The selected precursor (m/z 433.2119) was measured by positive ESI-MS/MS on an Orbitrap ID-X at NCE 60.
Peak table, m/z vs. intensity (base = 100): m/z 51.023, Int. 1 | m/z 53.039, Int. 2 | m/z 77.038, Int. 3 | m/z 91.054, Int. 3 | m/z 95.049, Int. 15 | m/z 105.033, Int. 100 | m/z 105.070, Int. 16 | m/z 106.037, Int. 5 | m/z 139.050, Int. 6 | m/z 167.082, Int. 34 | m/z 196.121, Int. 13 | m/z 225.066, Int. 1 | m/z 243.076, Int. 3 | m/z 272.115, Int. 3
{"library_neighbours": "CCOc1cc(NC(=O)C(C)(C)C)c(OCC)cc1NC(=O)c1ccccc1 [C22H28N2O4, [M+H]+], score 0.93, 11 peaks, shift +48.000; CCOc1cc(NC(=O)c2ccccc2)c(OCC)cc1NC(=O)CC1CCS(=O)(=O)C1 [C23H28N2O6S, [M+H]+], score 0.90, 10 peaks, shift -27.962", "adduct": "[M+H]+", "neutral_mass": "432.2049", "candidate_formulas": "C26H28N2O4 (-0.7 ppm), C19H25FN8O3 (+2.9 ppm), C20H39Cl2FO2S (+3.3 ppm), C17H27F3N8S (+3.4 ppm), C24H27F3N2O2 (+5.0 ppm); 72 CHNOPSFCl formulas within 5 ppm", "formula": "C26H28N2O4", "diagnostic_ions": "105.033 = benzoyl; 91.054 = benzyl/tropylium; 77.038 = phenyl", "smiles": "C(=O)(CCc1ccccc1)Nc1cc(OCC)c(NC(=O)c2ccccc2)cc1OCC"}
